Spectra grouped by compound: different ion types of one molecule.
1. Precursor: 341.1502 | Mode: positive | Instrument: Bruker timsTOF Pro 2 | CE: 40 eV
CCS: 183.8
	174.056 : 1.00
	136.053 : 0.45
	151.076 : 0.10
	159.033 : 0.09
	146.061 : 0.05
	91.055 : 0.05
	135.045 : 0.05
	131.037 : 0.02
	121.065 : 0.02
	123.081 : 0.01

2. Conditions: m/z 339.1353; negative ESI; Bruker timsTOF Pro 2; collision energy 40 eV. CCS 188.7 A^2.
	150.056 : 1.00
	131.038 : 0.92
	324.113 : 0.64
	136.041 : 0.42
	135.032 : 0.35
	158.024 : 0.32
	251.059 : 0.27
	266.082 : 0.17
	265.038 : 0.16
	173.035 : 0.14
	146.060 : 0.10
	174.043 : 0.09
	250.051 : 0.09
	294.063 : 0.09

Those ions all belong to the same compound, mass 340.1429 from 341.1502 as [M+H]+; 340.1426 from 339.1353 as [M-H]-.
Q: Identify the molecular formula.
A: C19H20N2O4
Q: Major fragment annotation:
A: from the [M+H]+ precursor, 174.056 C10H8NO2+, 159.033 C9H5NO2+, 151.076 C9H11O2+, 146.061 C9H8NO+, 136.053 C8H8O2+
Q: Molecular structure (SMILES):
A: COc1ccc2[nH]cc(C(=O)NCc3cccc(OC)c3OC)c2c1
